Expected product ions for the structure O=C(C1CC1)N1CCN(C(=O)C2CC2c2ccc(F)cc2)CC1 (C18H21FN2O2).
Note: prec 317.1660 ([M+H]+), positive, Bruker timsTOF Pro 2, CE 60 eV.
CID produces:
tall | 109.045, 115.054, 125.039, 133.045, 145.045
medium | 87.092, 135.061, 163.056, 173.051
short | 83.029, 99.023, 162.048
CCS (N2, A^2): 181.5
